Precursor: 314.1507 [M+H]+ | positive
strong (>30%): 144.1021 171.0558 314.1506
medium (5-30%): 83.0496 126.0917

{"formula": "C17H19N3O3", "precursor_ion": "C17H20N3O3+", "rdbe": "10", "smiles": "O=C(c1c[nH]nc1-c1ccccc1)N1CCOC2(CCOC2)C1", "instrument": "Bruker timsTOF Pro 2", "collision_energy": "20 eV", "ccs": "244.7"}
